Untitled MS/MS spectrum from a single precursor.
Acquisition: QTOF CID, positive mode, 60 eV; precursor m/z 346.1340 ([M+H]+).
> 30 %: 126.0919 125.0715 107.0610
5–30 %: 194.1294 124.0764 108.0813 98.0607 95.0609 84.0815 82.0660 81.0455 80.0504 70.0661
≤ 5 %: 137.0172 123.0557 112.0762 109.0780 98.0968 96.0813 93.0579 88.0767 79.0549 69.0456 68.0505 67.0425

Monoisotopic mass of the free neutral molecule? 345.1259. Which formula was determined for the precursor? C16H20N5O2S+. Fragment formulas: 126.0919 C7H12NO+; 125.0715 C6H9N2O+; 107.0610 C6H7N2+. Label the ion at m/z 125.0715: C6H9N2O+. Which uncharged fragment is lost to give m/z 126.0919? C9H8N4OS. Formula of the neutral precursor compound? C16H19N5O2S. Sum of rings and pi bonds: 10. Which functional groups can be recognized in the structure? tertiary amine; morpholine; thiophene; pyrazole. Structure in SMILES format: CC(c1nc(-c2cccs2)no1)N1CCOC(Cn2cccn2)C1.
